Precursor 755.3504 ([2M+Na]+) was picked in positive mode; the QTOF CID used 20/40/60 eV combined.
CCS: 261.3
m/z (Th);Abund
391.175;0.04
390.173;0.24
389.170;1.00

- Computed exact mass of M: 366.1804
- Provide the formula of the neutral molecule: C19H22N6O2
- Give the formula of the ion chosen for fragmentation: C38H44N12NaO4+
